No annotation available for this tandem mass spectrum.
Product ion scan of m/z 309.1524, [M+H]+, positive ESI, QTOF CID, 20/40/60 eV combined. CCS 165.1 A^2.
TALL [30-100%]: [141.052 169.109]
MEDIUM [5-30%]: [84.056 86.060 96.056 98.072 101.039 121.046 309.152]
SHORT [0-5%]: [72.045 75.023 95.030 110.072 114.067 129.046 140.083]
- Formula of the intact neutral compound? C15H18F2N4O
- Molecule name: 4-[1-(2,4-difluorophenyl)ethyl]-2-(4-methyl-4H-1,2,4-triazol-3-yl)morpholine
- Can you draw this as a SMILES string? CC(c1ccc(F)cc1F)N1CCOC(c2nncn2C)C1
